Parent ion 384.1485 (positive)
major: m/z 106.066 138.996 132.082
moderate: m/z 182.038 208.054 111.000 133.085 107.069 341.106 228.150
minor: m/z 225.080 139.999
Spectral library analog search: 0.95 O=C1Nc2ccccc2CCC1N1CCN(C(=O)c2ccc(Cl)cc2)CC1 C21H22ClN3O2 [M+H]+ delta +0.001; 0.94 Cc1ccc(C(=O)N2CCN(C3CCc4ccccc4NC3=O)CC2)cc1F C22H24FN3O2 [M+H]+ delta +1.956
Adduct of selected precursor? [M+H]+
Predicted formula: C21H22ClN3O2
Structure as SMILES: O=C1Nc2ccccc2CCC1N1CCN(C(=O)c2cccc(Cl)c2)CC1
Instrument: Bruker timsTOF Pro 2
CE: 40 eV
CCS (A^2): 197.1
